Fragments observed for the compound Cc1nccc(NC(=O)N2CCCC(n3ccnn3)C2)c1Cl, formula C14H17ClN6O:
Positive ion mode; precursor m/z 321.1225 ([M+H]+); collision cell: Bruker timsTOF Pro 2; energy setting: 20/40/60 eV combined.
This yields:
big peaks (>30%): 169.017 [C7H6ClN2O+]. mid-size peaks (5-30%): 153.114 [C7H13N4+],84.082 [C5H10N+]. small peaks (<5%): 105.045 [C6H5N2+].
Ion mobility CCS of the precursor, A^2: 169.5
